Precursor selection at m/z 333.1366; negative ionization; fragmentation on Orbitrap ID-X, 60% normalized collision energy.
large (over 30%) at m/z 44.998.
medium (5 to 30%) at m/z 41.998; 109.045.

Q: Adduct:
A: [M+HCOO]-
Q: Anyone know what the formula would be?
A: C15H17FN4O
Q: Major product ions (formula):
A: 109.045 C7H6F-; 41.998 CNO-
Q: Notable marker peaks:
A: 41.998 = cyanate
Q: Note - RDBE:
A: 9
Q: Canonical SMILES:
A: Cc1nc2n(n1)CC(NC(=O)Cc1ccc(F)cc1)CC2
